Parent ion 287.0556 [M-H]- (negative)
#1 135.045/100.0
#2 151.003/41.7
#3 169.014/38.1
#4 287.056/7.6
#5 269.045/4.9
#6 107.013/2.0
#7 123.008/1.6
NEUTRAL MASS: 288.0634
FORMULA: C15H12O6
FRAGMENTS: 269.045 C15H9O5-; 151.003 C7H3O4-; 135.045 C8H7O2-
NEUTRAL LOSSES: H2O (water) to 269.045
CLASS: Flavonoids
NP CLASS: Shikimates and Phenylpropanoids; Flavonoids; Flavanones
GROUPS: ketone, phenol, benzene ring
NAME: Isookanin
SMILES: O=C1CC(c2ccc(O)c(O)c2)Oc2c1ccc(O)c2O
REPORTED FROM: Acacia papyrocarpa, Acacia melanoxylon, Acacia confusa
INSTRUMENT: Orbitrap ID-X
COLLISION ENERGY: NCE 30%
